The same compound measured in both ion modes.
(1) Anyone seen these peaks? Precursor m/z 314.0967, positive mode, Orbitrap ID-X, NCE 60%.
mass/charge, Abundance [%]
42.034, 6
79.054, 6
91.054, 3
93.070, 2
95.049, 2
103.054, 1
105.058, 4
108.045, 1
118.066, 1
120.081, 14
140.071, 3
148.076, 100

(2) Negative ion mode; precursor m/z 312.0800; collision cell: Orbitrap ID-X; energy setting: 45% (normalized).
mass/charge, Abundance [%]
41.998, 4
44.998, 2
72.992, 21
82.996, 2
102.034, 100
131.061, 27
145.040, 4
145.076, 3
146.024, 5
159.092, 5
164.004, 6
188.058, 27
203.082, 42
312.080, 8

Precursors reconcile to 313.0894 from 314.0967 as [M+H]+, 313.0873 from 312.0800 as [M-H]-.
Write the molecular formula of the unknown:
C16H15N3O2S
Write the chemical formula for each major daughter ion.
from the [M+H]+ precursor, 148.076 C9H10NO+, 120.081 C8H10N+, 105.058 C7H7N+, 79.054 C6H7+, 42.034 C2H4N+
Identify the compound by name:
4-(DIMETHYLAMINO)-N-[3-(THIOPHEN-2-YL)-1,2-OXAZOL-5-YL]BENZAMIDE
Can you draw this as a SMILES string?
CN(C)c1ccc(C(=O)Nc2cc(-c3cccs3)no2)cc1
